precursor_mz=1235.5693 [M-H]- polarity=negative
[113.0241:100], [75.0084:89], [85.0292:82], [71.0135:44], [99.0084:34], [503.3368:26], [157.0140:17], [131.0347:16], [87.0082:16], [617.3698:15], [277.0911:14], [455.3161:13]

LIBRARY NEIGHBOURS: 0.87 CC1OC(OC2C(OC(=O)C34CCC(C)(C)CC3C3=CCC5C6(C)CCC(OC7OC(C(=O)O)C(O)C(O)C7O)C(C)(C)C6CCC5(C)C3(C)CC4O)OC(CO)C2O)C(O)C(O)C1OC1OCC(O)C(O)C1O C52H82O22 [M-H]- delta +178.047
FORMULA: C58H92O28
PRECURSOR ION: C58H91O28-
FRAGMENTS: 157.0140 C6H5O5-; 131.0347 C5H7O4-; 113.0241 C5H5O3-; 99.0084 C4H3O3-; 87.0082 C3H3O3-; 85.0292 C4H5O2-; 75.0084 C2H3O3-; 71.0135 C3H3O2-
RDBE: 13
CLASS: Terpene glycosides
NP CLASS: Terpenoids > Triterpenoids > Oleanane triterpenoids
SMILES: CC1OC(OC2C(O)COC(OC3C(C)OC(OC4C(OC(=O)C56CCC(C)(C)CC5C5=CCC7C8(C)CC(O)C(OC9OC(C(=O)O)C(O)C(O)C9O)C(C)(CO)C8C(O)CC7(C)C5(C)CC6)OCC(O)C4O)C(O)C3O)C2O)C(O)C(O)C1O
NAME: Butyroside C
MAIN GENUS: Mimusops
INSTRUMENT: Orbitrap ID-X
COLLISION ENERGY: 45% (normalized)
